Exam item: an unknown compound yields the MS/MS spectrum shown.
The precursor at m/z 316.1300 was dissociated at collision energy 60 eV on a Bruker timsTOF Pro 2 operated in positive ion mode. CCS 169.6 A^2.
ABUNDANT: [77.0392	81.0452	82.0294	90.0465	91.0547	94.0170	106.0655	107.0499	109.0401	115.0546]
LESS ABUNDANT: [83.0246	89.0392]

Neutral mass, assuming [M+H]+: 316.1300 - 1.0073 = 315.1227 Da.
How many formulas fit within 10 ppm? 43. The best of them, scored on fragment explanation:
C9H17N9O2S +0.4 ppm, 100%
C13H18FN3O5 -1.0 ppm, 100%
C16H17N3O4 +2.6 ppm, 100%
C14H14FN7O -5.3 ppm, 100%
Equal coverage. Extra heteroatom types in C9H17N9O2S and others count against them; C16H17N3O4 stands (+2.6 ppm, RDBE 10).
Key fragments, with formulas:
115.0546 C9H7+, loss of C7H11N3O4
109.0401 C5H5N2O+, loss of C11H13NO3
106.0655 C7H8N+, loss of C9H10N2O4
94.0170 C4H2N2O+, loss of C12H16NO3
91.0547 C7H7+, loss of C9H11N3O4; benzyl/tropylium
90.0465 C7H6+, loss of C9H12N3O4
89.0392 C7H5+, loss of C9H13N3O4
81.0452 C4H5N2+, loss of C12H13NO4
77.0392 C6H5+, loss of C10H13N3O4; phenyl
The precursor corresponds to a C16H17N3O4 species with structure c1(C(=O)Nc2ccc(CC(C)C(=O)O)cc2)ccc(OC)nn1.
